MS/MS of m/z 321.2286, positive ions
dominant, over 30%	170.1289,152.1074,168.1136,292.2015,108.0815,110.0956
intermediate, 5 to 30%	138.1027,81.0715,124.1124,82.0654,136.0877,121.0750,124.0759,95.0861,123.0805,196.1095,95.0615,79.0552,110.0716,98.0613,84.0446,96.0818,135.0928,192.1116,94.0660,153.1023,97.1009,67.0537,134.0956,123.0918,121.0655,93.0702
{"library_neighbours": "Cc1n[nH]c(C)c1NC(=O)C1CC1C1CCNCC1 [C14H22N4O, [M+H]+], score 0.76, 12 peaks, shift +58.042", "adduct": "[M+H]+", "neutral_mass": "320.2212", "formula": "C17H28N4O2", "fragments": "170.1289 C8H16N3O+; 168.1136 C8H14N3O+; 152.1074 C9H14NO+", "smiles": "COCCn1nc(C)c(NC(=O)C2CC2C2CCNCC2)c1C", "name": "(1R,2S)-N-[1-(2-methoxyethyl)-3,5-dimethyl-1H-pyrazol-4-yl]-2-(piperidin-4-yl)cyclopropane-1-carboxamide", "instrument": "Bruker timsTOF Pro 2", "collision_energy": "40 eV", "ccs": "185.3"}
